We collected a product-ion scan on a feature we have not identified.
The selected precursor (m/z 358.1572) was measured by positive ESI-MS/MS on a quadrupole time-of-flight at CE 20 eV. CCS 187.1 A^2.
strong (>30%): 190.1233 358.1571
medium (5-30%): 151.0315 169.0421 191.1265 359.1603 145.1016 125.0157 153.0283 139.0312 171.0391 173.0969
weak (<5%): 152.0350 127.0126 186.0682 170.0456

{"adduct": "[M+H]+", "neutral_mass": "357.1496", "precursor_ion": "C21H25ClNO2+", "fragments": "190.1233 C12H16NO+; 173.0969 C12H13O+; 169.0421 C9H10ClO+; 151.0315 C9H8Cl+; 145.1016 C11H13+; 139.0312 C8H8Cl+; 125.0157 C7H6Cl+", "diagnostic_ions": "125.0157 = chlorobenzyl", "formula": "C21H24ClNO2", "rdbe": "10", "groups": "amide, alcohol, benzene ring, aryl chloride", "name": "N-[1-(4-chlorophenyl)-3-hydroxypropyl]pentacyclo[5.4.0.0^{2,6}.0^{3,10}.0^{5,9}]undecane-8-carboxamide", "smiles": "O=C(NC(CCO)c1ccc(Cl)cc1)C1C2C3CC4C5C3CC2C5C41"}
